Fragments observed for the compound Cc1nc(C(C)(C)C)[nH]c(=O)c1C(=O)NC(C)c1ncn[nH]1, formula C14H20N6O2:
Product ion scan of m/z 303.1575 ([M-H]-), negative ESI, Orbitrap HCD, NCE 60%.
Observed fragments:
41.9981=20[CNO-]  68.0250=4[C2H2N3-]  109.0406=3[C5H5N2O-]  111.0673=4[C4H7N4-]  123.0561=4  165.1030=100[C9H13N2O-]  190.0984=16[C10H12N3O-]  191.0820=3[C10H11N2O2-]  208.1089=44[C10H14N3O2-]
